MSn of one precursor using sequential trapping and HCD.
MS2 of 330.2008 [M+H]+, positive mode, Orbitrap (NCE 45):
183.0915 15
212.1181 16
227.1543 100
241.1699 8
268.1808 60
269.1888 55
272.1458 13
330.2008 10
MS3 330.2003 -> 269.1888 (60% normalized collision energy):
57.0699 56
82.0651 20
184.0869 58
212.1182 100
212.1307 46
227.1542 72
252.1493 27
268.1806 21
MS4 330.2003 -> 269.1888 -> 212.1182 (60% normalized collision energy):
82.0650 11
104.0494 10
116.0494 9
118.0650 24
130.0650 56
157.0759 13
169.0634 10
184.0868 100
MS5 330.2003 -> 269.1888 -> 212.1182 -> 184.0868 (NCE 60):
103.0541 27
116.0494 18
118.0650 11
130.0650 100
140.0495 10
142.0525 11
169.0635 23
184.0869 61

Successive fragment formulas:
C19H28N3S+ -(C2H5S)-> C17H23N3+ -(C4H9)-> C13H14N3+ -(C2H4)-> C11H10N3+
{"formula": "C19H27N3S", "smiles": "CCSC1=NC2(CCNCC2)N=C1c1ccc(C(C)(C)C)cc1"}
